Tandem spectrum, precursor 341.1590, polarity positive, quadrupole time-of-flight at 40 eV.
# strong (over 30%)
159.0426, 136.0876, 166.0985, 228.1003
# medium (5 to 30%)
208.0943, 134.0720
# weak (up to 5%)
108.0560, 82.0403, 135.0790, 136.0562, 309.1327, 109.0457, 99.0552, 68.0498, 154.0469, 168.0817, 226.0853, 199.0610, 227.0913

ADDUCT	[M+H]+
FORMULA	C16H19F3N4O
NAME	2-(methoxymethyl)-N-{[2-(trifluoromethyl)phenyl]methyl}-5H,6H,7H,8H-[1,2,4]triazolo[1,5-a]pyridin-8-amine
SMILES	COCc1nc2n(n1)CCCC2NCc1ccccc1C(F)(F)F
